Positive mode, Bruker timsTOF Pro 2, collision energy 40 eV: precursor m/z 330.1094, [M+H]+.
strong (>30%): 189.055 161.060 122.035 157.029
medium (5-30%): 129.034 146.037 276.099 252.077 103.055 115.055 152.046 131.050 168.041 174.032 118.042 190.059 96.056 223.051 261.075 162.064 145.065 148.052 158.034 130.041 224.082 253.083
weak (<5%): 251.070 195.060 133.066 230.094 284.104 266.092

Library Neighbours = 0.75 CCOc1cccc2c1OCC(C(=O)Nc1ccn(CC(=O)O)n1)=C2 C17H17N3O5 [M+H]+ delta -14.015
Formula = C16H15N3O5
Fragments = 189.055 C11H9O3+; 161.060 C10H9O2+; 122.035 C5H4N3O+
Groups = carboxylic acid, amide, methoxy, benzene ring, pyrazole
Smiles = COc1cccc2c1OCC(C(=O)Nc1ccn(CC(=O)O)n1)=C2
